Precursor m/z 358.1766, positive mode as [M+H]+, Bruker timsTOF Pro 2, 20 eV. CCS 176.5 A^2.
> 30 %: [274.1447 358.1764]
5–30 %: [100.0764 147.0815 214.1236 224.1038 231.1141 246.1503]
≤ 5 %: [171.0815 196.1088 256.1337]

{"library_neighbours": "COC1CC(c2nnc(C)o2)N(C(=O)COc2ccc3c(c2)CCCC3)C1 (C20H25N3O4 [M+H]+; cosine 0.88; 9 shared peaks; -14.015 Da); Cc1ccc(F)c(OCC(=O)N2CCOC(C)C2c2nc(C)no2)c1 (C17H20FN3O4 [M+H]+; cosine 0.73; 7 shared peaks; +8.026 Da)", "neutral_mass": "357.1689", "candidate_formulas": "C19H23N3O4 (+1.3 ppm), C16H30ClF2NOS (-3.2 ppm), C19H23F4NO (-6.3 ppm); 55 CHNOPSFCl formulas within 10 ppm", "formula": "C19H23N3O4", "fragments": "274.1447 C16H20NO3+, 256.1337 C16H18NO2+, 246.1503 C15H20NO2+, 224.1038 C10H14N3O3+, 214.1236 C14H16NO+, 196.1088 C9H14N3O2+, 147.0815 C10H11O+, 100.0764 C5H10NO+", "smiles": "COC1CC(c2nnc(C)o2)N(C(=O)COc2ccc3c(c2)CCC3)C1"}
